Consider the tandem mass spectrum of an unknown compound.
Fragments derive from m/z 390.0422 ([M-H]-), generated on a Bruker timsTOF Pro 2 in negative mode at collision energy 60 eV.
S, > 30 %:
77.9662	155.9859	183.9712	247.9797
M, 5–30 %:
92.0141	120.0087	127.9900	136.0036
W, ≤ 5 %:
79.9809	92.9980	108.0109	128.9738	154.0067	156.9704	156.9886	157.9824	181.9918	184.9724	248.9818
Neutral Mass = 391.0493
Precursor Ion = C15H17ClNO7S-
Fragments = 247.9797 C8H7ClNO4S-; 183.9712 C6H2NO4S-; 77.9662 NO2S-
Formula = C15H18ClNO7S
Rdbe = 7
Groups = carboxylic acid, sulfonamide, benzene ring, aryl chloride
Smiles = C1(CNS(=O)(=O)c2cc3c(cc2Cl)OCCO3)(C(=O)O)CCOCC1
Name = 4-[(7-chloro-2,3-dihydro-1,4-benzodioxine-6-sulfonamido)methyl]oxane-4-carboxylic acid
